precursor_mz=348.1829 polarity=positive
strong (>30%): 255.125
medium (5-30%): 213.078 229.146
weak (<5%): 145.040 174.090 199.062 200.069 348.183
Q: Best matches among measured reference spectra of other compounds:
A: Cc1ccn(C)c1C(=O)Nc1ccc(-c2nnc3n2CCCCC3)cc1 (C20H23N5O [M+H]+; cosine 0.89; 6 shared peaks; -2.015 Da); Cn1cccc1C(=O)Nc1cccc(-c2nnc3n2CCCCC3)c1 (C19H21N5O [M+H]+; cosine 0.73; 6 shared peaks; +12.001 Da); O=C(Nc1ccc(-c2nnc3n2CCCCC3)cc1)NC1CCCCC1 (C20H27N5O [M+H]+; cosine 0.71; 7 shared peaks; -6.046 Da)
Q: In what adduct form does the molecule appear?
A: [M+H]+
Q: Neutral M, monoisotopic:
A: 347.1746
Q: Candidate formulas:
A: C20H21N5O (+2.9 ppm), C15H27FN3O3P (-5.1 ppm), C15H21F4N5 (+6.7 ppm); 38 CHNOPSFCl formulas within 10 ppm
Q: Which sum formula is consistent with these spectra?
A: C20H21N5O
Q: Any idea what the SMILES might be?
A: c1cccc(NC(=O)Nc2ccc(-c3nnc4n3CCCCC4)cc2)c1
Q: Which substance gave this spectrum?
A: 3-phenyl-1-(4-{5H,6H,7H,8H,9H-[1,2,4]triazolo[4,3-a]azepin-3-yl}phenyl)urea
Q: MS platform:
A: Bruker timsTOF Pro 2
Q: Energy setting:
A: 40 eV
Q: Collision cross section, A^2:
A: 193.8
